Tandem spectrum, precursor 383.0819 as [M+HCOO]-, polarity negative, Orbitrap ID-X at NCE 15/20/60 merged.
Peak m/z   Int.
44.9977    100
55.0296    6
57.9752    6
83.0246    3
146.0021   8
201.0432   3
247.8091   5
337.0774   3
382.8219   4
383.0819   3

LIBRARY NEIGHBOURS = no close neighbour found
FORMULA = C14H15FN4O3S
GROUPS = amide, sulfone, benzene ring, aryl fluoride
SMILES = Cn1cnnc1S(=O)(=O)C1CN(C(=O)Cc2ccc(F)cc2)C1
